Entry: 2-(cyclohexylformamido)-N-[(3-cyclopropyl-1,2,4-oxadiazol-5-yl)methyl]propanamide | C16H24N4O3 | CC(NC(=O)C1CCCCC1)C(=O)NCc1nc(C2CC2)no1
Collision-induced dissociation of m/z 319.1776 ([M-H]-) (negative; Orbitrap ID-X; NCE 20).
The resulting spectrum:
319.1770 [93] <C16H23N4O3->
252.1348 [35]
234.1241 [6]
209.1289 [10] <C11H17N2O2->
209.1042 [2] <C9H13N4O2->
197.1288 [15] <C10H17N2O2->
180.1024 [18] <C10H14NO2->
169.0486 [8]
166.0866 [2] <C9H12NO2->
142.0616 [12]
125.0351 [22] <C5H5N2O2->
99.0195 [23]
98.0117 [18]
85.0402 [3] <C3H5N2O->
71.0246 [100] <C2H3N2O->
41.9981 [14] <CNO->
